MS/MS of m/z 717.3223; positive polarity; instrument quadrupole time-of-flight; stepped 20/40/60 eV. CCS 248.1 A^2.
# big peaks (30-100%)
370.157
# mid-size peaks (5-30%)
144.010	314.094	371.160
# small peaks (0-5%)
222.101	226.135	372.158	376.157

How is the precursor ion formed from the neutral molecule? [2M+Na]+. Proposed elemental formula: C18H25N3O2S. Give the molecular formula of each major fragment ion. 144.010 C3H7NNaO2S+. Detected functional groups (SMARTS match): sulfone; tertiary amine; pyridine. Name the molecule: 1-[2-(2-methylpropane-2-sulfonyl)ethyl]-4-{1H-pyrrolo[2,3-b]pyridin-3-yl}-1,2,3,6-tetrahydropyridine. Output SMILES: CC(C)(C)S(=O)(=O)CCN1CC=C(c2c[nH]c3ncccc23)CC1.
